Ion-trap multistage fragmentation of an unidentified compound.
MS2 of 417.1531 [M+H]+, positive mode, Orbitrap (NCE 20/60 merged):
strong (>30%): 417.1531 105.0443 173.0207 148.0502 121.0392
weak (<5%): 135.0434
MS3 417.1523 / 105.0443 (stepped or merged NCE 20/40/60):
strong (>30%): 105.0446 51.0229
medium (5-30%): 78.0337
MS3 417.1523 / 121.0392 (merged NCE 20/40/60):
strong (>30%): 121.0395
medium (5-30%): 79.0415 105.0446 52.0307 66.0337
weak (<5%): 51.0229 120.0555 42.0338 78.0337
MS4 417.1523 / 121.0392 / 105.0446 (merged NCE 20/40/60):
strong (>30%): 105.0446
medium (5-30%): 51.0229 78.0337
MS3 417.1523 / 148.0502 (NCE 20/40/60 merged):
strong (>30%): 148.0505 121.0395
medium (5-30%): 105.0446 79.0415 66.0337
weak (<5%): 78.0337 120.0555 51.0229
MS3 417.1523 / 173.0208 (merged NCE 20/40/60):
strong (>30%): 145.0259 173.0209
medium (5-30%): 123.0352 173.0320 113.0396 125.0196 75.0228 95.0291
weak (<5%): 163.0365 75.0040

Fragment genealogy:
C21H20F3N4O2+, minus C14H14F3NO gives C7H6N3O+
C21H20F3N4O2+, minus C13H16N4O gives C8H4F3O+
Formula: C21H19F3N4O2
Smiles: O=C(NC1(c2nc(-c3ccncc3)no2)CCCCC1)c1ccc(C(F)(F)F)cc1
